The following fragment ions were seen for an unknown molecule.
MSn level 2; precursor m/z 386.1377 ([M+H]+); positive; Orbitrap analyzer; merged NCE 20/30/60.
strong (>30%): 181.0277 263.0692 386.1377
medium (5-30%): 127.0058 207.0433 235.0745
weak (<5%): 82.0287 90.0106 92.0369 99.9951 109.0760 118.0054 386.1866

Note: [M+H]+ assumed; M = 386.1377 - 1.0073 = 385.1304 Da.
Formula: C19H20ClN5O2, -0.3 ppm, RDBE 12 (one of 56 candidates at 5 ppm).
What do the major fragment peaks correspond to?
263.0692 C12H12ClN4O+, loss of C7H9NO
235.0745 C11H12ClN4+, loss of C8H9NO2
207.0433 C9H8ClN4+, loss of C10H13NO2
181.0277 C7H6ClN4+, loss of C12H15NO2
Portions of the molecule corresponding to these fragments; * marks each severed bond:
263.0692 *C(=O)C1CCN(c2nnc3c(Cl)cccn23)CC1
235.0745 *C1CCN(c2nnc3c(Cl)cccn23)CC1
On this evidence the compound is 1-{8-CHLORO-[1,2,4]TRIAZOLO[4,3-A]PYRIDIN-3-YL}-N-(3-METHOXYPHENYL)PIPERIDINE-4-CARBOXAMIDE (C19H20ClN5O2), SMILES COc1cccc(NC(=O)C2CCN(c3nnc4c(Cl)cccn34)CC2)c1.
